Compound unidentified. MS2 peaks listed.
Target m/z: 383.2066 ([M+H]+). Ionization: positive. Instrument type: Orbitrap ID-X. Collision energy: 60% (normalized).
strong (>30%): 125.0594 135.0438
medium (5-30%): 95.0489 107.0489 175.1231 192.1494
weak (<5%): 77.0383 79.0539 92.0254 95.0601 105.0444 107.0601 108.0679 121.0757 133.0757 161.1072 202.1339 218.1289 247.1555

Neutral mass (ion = [M+H]+): 383.2066 - 1.0073 = 382.1993 Da.
5 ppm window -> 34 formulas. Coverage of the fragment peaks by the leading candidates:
C15H27N8O2P -0.4 ppm, 100%
C20H30O7 +0.4 ppm, 90%
C14H23FN10O2 +1.0 ppm, 100%
C21H26N4O3 -3.1 ppm, 100%
C14H26N10OS -4.8 ppm, 100%
Rather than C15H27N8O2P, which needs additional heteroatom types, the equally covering C21H26N4O3 is selected (-3.1 ppm, RDBE 11).
Assign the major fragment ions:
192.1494 C11H18N3+, loss of C10H9NO3
175.1231 C11H15N2+, loss of C10H12N2O3
135.0438 C8H7O2+, loss of C13H20N4O; methylenedioxybenzyl or methoxybenzoyl
107.0489 C7H7O+, loss of C14H20N4O2
95.0489 C6H7O+, loss of C15H20N4O2
Taken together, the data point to COc1cccc(C(=O)NCC(=O)NCC2CCN(c3ccncc3)CC2)c1 (C21H26N4O3).
